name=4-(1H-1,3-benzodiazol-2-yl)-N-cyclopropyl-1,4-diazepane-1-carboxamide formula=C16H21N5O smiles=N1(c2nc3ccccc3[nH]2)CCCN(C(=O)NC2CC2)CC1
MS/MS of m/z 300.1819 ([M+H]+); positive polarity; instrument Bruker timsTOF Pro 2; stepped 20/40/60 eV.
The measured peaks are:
INTENSE, > 30 % | 83.061,146.072,160.088,217.145,221.129,243.125,300.183
MODERATE, 5–30 % | 113.108,119.061,172.088,174.103,215.093
Ion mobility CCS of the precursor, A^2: 166.0
